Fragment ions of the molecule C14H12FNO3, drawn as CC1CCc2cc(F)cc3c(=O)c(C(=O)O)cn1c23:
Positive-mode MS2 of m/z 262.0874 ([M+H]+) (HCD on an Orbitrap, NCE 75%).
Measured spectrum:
144.0445 0.15 "C9H6NO+"; 146.0402 0.46 "C9H5FN+"; 154.0401 0.27; 174.0354 0.75 "C10H5FNO+"; 192.0459 0.14 "C10H7FNO2+"; 202.0305 0.15 "C11H5FNO2+"; 220.0412 0.48 "C11H7FNO3+"; 238.0518 1.00
